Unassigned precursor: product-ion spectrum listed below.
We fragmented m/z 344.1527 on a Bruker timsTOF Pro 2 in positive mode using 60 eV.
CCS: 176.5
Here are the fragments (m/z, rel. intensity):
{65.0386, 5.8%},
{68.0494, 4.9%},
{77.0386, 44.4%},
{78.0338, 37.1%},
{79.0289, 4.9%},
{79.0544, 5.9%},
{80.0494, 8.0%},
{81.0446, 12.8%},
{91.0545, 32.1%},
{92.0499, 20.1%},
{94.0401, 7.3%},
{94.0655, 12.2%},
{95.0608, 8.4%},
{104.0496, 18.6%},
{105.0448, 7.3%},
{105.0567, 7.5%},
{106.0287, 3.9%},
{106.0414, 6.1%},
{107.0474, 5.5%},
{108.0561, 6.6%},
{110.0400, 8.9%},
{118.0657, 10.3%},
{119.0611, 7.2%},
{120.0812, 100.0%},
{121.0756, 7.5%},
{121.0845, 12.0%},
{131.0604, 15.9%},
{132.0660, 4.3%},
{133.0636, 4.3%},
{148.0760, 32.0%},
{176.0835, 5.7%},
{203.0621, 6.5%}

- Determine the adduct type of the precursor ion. [M+H]+
- What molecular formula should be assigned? C17H18FN5O2
- Best-matching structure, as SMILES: CC(=O)Nc1ccc(F)c(NC(=O)c2ccc(N3CCCC3)nn2)c1
